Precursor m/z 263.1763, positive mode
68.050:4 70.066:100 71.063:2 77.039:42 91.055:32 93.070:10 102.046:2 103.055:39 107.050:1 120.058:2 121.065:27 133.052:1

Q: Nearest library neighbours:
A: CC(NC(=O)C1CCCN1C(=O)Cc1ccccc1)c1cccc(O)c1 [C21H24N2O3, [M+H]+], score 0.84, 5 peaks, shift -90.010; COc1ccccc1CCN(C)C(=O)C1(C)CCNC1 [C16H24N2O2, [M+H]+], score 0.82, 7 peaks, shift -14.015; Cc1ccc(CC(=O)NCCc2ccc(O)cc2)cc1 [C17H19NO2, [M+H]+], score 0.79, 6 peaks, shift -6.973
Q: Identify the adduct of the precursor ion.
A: [M+H]+
Q: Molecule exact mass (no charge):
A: 262.1681
Q: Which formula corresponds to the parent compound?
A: C15H22N2O2
Q: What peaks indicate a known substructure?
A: 91.055 = benzyl/tropylium; 77.039 = phenyl; 70.066 = pyrrolinium (proline/pyrrolidine immonium)
Q: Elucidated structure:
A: C(=O)(NCCc1cccc(OCC)c1)C1CCCN1
Q: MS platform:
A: Bruker timsTOF Pro 2
Q: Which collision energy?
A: 60 eV
